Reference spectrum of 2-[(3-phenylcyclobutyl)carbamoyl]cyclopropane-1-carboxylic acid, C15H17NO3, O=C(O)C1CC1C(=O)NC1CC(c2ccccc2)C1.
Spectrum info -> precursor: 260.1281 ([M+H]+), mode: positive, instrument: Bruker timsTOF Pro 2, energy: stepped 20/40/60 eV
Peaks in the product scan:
**STRONG** 91.055 [C7H7+]; 131.086 [C10H11+]
**MEDIUM** 103.055 [C8H7+]; 112.040 [C5H6NO2+]; 115.055 [C9H7+]; 116.063 [C9H8+]; 128.062 [C10H8+]; 129.071 [C10H9+]; 260.129 [C15H18NO3+]
Collision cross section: 238.2
